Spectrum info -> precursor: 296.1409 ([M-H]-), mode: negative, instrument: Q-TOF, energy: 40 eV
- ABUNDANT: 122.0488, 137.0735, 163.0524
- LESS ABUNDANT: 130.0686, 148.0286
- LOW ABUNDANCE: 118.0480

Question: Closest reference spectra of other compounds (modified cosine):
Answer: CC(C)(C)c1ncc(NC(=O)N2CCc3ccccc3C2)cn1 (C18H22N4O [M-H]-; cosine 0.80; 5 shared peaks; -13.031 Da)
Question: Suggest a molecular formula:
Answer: C17H19N3O2
Question: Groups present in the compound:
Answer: urea, benzene ring, pyridine
Question: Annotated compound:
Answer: N-(1,4-dimethyl-6-oxo-1,6-dihydropyridin-3-yl)-1,2,3,4-tetrahydroisoquinoline-2-carboxamide
Question: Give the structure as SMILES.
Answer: Cc1cc(=O)n(C)cc1NC(=O)N1CCc2ccccc2C1
